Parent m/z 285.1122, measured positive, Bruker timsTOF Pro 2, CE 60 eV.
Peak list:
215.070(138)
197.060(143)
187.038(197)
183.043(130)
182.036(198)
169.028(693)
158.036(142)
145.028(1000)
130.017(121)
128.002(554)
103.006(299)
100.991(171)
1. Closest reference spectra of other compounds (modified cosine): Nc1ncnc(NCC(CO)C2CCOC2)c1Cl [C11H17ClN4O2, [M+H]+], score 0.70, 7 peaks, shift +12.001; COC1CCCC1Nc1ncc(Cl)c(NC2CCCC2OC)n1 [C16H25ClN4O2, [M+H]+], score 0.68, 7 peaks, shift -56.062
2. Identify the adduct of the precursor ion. [M+H]+
3. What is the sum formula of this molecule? C12H17ClN4O2
4. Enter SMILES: c1(NC2CCOC2)ncc(Cl)c(NC2CCOC2)n1
